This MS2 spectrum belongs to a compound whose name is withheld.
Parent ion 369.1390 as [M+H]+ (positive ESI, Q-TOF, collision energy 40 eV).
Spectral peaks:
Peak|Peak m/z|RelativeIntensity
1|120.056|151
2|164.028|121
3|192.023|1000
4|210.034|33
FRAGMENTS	192.023 C8H6N3OS+; 164.028 C7H6N3S+
FORMULA	C19H20N4O2S
GROUPS	amide, phenol, benzene ring, piperidine, pyrazole, thiazole
SMILES	Cn1cc(-c2nc(C(=O)N3CCC(c4ccc(O)cc4)CC3)cs2)cn1
